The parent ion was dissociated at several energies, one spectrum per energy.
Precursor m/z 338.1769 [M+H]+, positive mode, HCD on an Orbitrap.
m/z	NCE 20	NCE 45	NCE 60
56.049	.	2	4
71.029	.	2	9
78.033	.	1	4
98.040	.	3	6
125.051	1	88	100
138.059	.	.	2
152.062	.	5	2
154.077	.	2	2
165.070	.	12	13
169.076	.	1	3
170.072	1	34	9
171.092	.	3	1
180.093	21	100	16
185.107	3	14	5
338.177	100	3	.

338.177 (C19H21FN5+) rules the low-energy spectrum, and 125.051 (C6H6FN2+) rules the high-energy one.
Fragments	185.107 C12H13N2+; 180.093 C9H11FN3+; 170.072 C10H8N3+; 125.051 C6H6FN2+
Formula	C19H20FN5
Smiles	c1ccc2nc(C3CC3)n(C3CN(c4ncnc(CC)c4F)C3)c2c1
